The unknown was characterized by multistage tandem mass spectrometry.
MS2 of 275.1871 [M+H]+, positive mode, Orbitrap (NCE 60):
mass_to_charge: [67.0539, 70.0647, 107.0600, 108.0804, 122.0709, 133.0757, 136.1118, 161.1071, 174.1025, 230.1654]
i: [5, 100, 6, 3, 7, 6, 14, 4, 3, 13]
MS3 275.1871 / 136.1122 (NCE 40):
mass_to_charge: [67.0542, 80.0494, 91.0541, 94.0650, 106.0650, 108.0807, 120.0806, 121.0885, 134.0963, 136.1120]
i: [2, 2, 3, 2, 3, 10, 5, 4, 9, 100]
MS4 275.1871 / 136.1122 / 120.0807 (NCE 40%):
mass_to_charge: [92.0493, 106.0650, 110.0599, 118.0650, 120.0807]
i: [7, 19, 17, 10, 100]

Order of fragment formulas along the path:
C15H23N4O+, minus C6H9N3O gives C9H14N+, minus CH4 gives C8H10N+
Molecular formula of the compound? C15H22N4O
Structural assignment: NC(=O)c1cc(N2CCC(C3CCCN3)CC2)ccn1
